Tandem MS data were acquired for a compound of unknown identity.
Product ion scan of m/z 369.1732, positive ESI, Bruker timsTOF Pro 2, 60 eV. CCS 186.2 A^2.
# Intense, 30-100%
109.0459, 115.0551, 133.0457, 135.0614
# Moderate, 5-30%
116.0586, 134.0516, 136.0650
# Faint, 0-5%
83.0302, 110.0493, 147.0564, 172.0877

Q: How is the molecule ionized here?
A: [M+H]+
Q: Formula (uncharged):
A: C20H21FN4O2
Q: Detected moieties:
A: amide; aniline nitrogen; benzene ring; pyridine; piperazine; aryl fluoride
Q: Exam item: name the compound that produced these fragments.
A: 2-{4-[1-(3-fluorophenyl)cyclopropanecarbonyl]piperazin-1-yl}pyridine-3-carboxamide
Q: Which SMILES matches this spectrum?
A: NC(=O)c1cccnc1N1CCN(C(=O)C2(c3cccc(F)c3)CC2)CC1
